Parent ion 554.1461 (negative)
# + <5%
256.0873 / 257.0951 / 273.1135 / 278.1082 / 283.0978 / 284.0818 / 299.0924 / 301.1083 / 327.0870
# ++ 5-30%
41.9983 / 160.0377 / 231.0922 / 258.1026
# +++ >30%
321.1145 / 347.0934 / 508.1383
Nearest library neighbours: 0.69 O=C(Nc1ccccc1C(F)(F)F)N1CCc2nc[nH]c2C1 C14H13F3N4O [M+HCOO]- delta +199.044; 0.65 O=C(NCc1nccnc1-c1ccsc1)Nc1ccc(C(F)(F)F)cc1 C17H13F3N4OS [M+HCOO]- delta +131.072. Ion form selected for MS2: [M+HCOO]-. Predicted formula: C26H19F4N5O2. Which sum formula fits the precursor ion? C27H20F4N5O4-. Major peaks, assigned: 508.1383 C26H18F4N5O2-; 256.0873 C17H10N3-; 231.0922 C16H11N2-; 160.0377 C7H5F3N-; 41.9983 CNO-. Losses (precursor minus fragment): CH2O2 (formic acid from the adduct) to 508.1383. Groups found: lactam; urea; benzene ring; imidazole; trifluoromethyl; aryl fluoride. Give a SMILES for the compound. Cc1cnc(-c2ccc(-c3ccc(NC(=O)Nc4cccc(C(F)(F)F)c4)cc3F)c3c2C(=O)NC3)[nH]1. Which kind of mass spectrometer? Orbitrap ID-X, MSn scans merged into one pseudo-MS2. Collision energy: stepped or merged NCE 15/20/40/60.
